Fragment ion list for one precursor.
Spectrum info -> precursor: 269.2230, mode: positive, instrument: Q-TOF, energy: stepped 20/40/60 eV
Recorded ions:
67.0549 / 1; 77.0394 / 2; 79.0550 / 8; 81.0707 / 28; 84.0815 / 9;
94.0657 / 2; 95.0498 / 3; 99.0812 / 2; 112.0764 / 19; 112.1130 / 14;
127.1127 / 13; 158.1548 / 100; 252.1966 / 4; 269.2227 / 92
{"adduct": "[M+H]+", "fragments": "158.1548 C9H20NO+, 127.1127 C8H15O+, 112.1130 C7H14N+, 112.0764 C6H10NO+, 81.0707 C6H9+", "formula": "C15H28N2O2", "rdbe": "3", "groups": "amide; primary amine", "smiles": "CCOC1CC(N(C)C(=O)C2CCCC2N)C1(C)C"}
